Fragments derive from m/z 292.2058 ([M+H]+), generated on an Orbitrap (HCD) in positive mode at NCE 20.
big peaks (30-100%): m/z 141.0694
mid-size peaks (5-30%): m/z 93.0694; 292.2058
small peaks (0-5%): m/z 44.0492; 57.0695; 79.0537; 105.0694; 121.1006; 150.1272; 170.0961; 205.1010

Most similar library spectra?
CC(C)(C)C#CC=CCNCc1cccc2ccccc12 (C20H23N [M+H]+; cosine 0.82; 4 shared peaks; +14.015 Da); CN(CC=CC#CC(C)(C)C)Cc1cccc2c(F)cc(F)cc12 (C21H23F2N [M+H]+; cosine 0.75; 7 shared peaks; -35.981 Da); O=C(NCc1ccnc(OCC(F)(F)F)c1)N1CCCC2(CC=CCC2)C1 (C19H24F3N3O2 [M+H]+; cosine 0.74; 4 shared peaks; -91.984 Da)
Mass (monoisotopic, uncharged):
291.1987
Which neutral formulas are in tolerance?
C21H25N (-0.6 ppm), C11H23F2N7 (+0.8 ppm), C13H29N3O2S (+1.6 ppm), C18H26FNO (-4.5 ppm)
Candidate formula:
C21H25N
Any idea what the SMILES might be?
c1ccc(CN(C)CC=CC#CC(C)(C)C)c2ccccc12
Any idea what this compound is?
terbinafine
